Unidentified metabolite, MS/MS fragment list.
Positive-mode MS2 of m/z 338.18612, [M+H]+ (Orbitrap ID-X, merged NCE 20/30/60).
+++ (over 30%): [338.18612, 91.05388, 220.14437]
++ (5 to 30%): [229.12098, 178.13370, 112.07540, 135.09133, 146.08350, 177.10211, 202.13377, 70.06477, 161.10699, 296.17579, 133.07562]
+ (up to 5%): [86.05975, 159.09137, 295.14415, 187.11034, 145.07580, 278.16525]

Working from [M+H]+: M = 338.18612 - 1.0073 = 337.1788 Da.
Filtering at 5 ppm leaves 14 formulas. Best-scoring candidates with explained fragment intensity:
C20H23N3O2 -0.5 ppm, 100%
C11H25FN7O2P -0.9 ppm, 93%
C15H24ClN7 +2.0 ppm, 91%
C17H24FN3O3 -3.9 ppm, 100%
C13H20FN9O +4.0 ppm, 96%
Rather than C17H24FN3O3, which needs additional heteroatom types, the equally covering C20H23N3O2 is selected (-0.5 ppm, RDBE 11).
Formulas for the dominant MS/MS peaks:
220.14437 C12H18N3O+, loss of C8H6O
178.13370 C10H16N3+, loss of C10H8O2
177.10211 C10H13N2O+, loss of C10H11NO
146.08350 C9H10N2+, loss of C11H14NO2
135.09133 C8H11N2+, loss of C12H13NO2
112.07540 C6H10NO+, loss of C14H14N2O
91.05388 C7H7+, loss of C13H17N3O2; benzyl/tropylium
Here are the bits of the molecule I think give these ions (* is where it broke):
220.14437 *Nc1ccccc1N1CCN(C(C)=O)CC1
178.13370 *Nc1ccccc1N1CCN(*)CC1
112.07540 *CCN(CC*)C(C)=O
91.05388 *Cc1ccccc1
What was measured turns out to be c1(CC(=O)Nc2ccccc2N2CCN(C(C)=O)CC2)ccccc1, i.e. C20H23N3O2.
